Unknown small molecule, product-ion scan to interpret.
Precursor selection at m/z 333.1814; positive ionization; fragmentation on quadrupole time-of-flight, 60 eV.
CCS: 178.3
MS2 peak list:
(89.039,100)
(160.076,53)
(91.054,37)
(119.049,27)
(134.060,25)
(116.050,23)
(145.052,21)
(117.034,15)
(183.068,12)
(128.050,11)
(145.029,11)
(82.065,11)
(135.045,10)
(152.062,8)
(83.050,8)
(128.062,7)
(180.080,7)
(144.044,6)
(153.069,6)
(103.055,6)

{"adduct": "[M+H]+", "formula": "C18H24N2O4", "smiles": "CCOC1CC(O)(CNC(=O)C2CN(C)C(=O)c3ccccc32)C1"}
